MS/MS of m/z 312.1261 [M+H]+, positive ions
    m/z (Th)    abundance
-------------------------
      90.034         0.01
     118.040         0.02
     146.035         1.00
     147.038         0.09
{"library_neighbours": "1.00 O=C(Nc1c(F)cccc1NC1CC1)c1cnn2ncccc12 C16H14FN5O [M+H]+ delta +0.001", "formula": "C16H14FN5O", "fragments": "146.035 C7H4N3O+", "groups": "amide; aniline nitrogen; benzene ring; pyrazole; aryl fluoride", "smiles": "O=C(Nc1ccc(F)cc1NC1CC1)c1cnn2ncccc12", "instrument": "Bruker timsTOF Pro 2", "collision_energy": "40 eV", "ccs": "172.6"}
